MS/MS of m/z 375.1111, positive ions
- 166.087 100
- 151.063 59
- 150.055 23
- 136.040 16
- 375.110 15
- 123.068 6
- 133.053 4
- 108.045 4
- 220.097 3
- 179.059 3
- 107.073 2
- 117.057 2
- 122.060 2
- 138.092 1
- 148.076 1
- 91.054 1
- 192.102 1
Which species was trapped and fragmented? [M+H]+
Candidate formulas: C19H19ClN2O4 (+1.3 ppm), C22H18ClF3 (-2.9 ppm), C11H16FN8O4P (+5.9 ppm), C20H22O3S2 (+7.4 ppm), C12H24ClN2O7P (+7.6 ppm); 140 CHNOPSFCl formulas within 10 ppm
Proposed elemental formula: C19H19ClN2O4
Fragment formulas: 220.097 C12H14NO3+, 166.087 C9H12NO2+, 150.055 C8H8NO2+, 136.040 C7H6NO2+, 108.045 C6H6NO+
Deduced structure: COc1ccc(N2CC(C(=O)Nc3ccc(Cl)cc3)CC2=O)c(OC)c1
MS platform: Bruker timsTOF Pro 2
CE: 20/40/60 eV combined
Collision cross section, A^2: 193.8
